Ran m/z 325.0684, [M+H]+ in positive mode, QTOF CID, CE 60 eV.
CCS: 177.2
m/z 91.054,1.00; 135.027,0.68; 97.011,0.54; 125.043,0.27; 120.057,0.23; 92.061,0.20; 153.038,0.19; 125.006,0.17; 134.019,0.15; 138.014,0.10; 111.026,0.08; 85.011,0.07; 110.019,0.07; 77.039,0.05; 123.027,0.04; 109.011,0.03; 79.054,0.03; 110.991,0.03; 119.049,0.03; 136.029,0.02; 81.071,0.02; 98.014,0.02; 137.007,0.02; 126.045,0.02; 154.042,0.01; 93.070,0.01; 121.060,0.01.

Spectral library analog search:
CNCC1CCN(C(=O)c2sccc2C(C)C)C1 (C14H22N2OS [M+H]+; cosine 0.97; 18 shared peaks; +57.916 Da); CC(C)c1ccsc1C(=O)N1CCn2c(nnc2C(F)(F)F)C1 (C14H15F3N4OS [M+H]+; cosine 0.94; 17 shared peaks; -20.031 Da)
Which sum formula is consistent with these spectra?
C14H16N2O3S2
Rings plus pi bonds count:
8
Connectivity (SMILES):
COC(=O)Cc1csc(NC(=O)c2sccc2C(C)C)n1
